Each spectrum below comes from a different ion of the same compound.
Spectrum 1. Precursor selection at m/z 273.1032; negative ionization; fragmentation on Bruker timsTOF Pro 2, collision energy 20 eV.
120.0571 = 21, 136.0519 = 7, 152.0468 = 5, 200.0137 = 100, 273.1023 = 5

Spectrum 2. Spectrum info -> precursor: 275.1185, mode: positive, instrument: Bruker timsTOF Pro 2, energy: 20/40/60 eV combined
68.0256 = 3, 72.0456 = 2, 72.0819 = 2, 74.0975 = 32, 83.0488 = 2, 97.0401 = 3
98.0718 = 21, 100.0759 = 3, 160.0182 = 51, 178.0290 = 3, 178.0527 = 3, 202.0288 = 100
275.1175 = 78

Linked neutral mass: 274.1105 from 273.1032 as [M-H]-, 274.1112 from 275.1185 as [M+H]+
formula	C10H18N4O3S
fragments	from the [M+H]+ precursor, 202.0288 C6H8N3O3S+; 160.0182 C4H6N3O2S+; 100.0759 C5H10NO+; 98.0718 C4H8N3+; 74.0975 C4H12N+
smiles	CCc1nnc(S(=O)(=O)CC(=O)N(CC)CC)[nH]1
